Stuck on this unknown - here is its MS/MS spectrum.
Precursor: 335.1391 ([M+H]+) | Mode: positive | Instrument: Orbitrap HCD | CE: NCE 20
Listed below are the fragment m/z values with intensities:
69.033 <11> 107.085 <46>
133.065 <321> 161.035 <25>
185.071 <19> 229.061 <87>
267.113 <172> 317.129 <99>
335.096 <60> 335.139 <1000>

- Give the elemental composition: C20H18N2O3
- Identify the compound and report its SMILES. c1ccc(NC(=O)c2ccc(CC)cc2)cc1NC(=O)c1ccco1
